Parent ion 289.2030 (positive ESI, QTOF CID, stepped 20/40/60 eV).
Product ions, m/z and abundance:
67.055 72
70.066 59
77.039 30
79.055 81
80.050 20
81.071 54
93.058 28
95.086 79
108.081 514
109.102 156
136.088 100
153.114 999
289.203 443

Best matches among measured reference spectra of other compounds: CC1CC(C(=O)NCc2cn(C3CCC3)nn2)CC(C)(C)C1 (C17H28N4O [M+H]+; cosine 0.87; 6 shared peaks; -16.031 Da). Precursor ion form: [M+H]+. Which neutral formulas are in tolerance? C13H25FN4O2 (-1.5 ppm), C16H24N4O (+2.5 ppm), C11H24F4N4 (+7.0 ppm), C15H28O5 (+7.1 ppm), C13H28N4OS (-9.2 ppm); 9 CHNOPSFCl formulas within 10 ppm. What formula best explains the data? C16H24N4O. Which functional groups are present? amide. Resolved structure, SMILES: O=C(CC1CC2CCC1C2)NCc1cn(C2CCC2)nn1.
